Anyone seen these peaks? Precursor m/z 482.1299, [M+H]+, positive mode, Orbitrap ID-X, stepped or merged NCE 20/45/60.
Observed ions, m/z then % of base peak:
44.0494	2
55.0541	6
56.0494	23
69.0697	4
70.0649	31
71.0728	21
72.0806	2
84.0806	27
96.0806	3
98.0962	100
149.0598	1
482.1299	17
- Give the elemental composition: C25H24ClN3O3S
- SMILES: s1c(-c2ccc(Cl)cc2)cc2ncn(-c3ccc(OCCN4CCCC4)c(OC)c3)c(=O)c12
